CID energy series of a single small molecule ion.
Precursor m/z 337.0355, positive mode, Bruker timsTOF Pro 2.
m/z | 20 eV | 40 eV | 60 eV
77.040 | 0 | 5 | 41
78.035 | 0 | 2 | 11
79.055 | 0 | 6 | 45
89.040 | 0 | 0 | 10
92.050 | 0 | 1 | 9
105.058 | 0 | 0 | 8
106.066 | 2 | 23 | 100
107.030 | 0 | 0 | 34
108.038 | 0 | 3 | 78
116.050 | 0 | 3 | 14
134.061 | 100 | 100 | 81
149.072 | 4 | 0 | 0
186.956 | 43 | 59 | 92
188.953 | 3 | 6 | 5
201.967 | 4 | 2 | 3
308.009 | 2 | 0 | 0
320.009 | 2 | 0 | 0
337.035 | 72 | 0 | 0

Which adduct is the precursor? [M+H]+. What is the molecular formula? C15H14BrFN2O. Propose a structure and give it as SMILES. NC(=O)c1cccc(CNCc2c(F)cccc2Br)c1.
